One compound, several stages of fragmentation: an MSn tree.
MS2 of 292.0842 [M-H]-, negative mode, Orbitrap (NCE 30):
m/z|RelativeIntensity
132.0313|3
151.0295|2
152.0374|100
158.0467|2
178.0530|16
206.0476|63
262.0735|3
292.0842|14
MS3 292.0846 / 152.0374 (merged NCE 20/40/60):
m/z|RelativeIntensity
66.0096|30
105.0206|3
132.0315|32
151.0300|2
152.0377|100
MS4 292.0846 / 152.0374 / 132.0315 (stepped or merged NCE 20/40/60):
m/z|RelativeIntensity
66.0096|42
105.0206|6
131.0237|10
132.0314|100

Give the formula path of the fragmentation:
C12H11FN5O3-, minus C7H8O3 gives C5H3FN5-, minus FH gives C5H2N5-
1. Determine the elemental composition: C12H12FN5O3
2. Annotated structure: C#CC1(CO)OC(n2cnc3c(N)nc(F)nc32)CC1O
3. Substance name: Islatravir
